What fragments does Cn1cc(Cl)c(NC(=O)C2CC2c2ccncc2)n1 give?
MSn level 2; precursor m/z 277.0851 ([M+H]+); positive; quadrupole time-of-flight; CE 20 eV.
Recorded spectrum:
172.0276 ... 100 = C6H7ClN3O+, 277.0858 ... 74 = C13H14ClN4O+, 146.0606 ... 59 = C9H8NO+, 106.0659 ... 25 = C7H8N+, 132.0329 ... 18 = C4H7ClN3+, 127.0063 ... 14, 117.0218 ... 7 = C4H6ClN2+, 259.0753 ... 7 = C13H12ClN4+
